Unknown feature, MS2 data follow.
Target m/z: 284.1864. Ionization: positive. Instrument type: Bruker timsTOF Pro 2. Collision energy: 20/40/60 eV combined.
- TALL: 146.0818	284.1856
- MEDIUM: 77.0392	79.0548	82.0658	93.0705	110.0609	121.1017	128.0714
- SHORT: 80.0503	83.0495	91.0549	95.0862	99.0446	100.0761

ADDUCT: [M+H]+
NEUTRAL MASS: 283.1784
PRECURSOR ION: C15H26NO4+
FRAGMENTS: 146.0818 C6H12NO3+; 121.1017 C9H13+; 110.0609 C6H8NO+
FORMULA: C15H25NO4
RDBE: 4
GROUPS: carboxylic acid, amide, alcohol, piperidine
SMILES: O=C(CCCC1CCCC1)N1CCC(O)(C(=O)O)CC1
